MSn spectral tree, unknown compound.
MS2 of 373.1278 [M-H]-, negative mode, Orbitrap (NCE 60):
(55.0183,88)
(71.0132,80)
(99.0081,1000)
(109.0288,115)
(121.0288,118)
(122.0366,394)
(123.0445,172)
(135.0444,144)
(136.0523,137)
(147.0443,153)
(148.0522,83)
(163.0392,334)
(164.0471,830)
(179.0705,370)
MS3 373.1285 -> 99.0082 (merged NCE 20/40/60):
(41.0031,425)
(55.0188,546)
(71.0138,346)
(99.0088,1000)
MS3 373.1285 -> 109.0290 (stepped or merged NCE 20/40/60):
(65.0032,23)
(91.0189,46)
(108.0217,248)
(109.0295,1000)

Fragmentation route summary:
C20H21O7- -(C16H18O4)-> C4H3O3-
C20H21O7- -(C14H16O5)-> C6H5O2-
What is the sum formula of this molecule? C20H22O7. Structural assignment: COc1cc(CC2COC(=O)C2(O)Cc2ccc(O)c(OC)c2)ccc1O.
